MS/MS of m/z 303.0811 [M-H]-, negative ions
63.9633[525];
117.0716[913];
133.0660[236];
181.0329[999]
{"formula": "C15H16N2O3S", "fragments": "181.0329 C9H9O2S-, 117.0716 C9H9-, 63.9633 O2S-", "smiles": "COc1ccc(NS(=O)(=O)c2ccc3c(c2)CCC3)cn1", "instrument": "Bruker timsTOF Pro 2", "collision_energy": "60 eV", "ccs": "173.7"}
